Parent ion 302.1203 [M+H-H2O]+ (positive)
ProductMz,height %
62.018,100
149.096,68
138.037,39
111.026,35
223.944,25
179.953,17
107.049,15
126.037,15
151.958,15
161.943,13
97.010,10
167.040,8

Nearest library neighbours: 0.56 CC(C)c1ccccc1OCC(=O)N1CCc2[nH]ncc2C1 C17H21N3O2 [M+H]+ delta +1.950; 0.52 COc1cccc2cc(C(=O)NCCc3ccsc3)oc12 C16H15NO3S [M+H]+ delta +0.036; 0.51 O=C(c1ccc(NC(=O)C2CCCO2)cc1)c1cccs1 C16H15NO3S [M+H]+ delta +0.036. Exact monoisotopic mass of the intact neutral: 319.1242. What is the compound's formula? C17H21NO3S. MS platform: Orbitrap ID-X. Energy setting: NCE 30%.
